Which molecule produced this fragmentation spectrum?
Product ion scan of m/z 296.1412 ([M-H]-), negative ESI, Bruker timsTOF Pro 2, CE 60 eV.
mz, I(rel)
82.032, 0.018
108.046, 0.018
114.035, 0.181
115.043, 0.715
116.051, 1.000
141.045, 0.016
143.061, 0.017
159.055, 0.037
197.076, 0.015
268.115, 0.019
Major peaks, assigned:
159.055 C9H7N2O-; 116.051 C8H6N-; 115.043 C8H5N-; 114.035 C8H4N-
Any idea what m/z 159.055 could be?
C9H7N2O-
What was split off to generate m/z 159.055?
C8H11NO
Elemental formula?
C17H19N3O2
What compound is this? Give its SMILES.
[nH]1ccc2ccc(C(=O)NC3CCC(=O)NC34CCC4)cc12
